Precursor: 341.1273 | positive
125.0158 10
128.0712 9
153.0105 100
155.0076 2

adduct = [M+H]+
neutral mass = 340.1190
candidate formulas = C17H17ClN6 (-0.9 ppm), C19H20ClF3 (-1.6 ppm), C16H21ClN2O4 (+3.1 ppm); 72 CHNOPSFCl formulas within 10 ppm
formula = C16H21ClN2O4
fragments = 153.0105 C8H6ClO+, 128.0712 C6H10NO2+, 125.0158 C7H6Cl+
smiles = C1C(CN(C)CC(=O)O)OCCN1C(=O)c1ccc(C)cc1Cl
instrument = Bruker timsTOF Pro 2
collision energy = 40 eV
ccs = 174.5
